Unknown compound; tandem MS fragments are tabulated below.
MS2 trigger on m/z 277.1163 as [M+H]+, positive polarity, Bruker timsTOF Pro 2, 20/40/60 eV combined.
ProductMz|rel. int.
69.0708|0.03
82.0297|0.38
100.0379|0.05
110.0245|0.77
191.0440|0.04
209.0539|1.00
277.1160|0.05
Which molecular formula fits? C12H15F3N2O2. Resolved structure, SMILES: CC(C1CC1)N(CC(F)(F)F)C(=O)Cc1ccon1. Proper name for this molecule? N-(1-cyclopropylethyl)-2-(1,2-oxazol-3-yl)-N-(2,2,2-trifluoroethyl)acetamide.
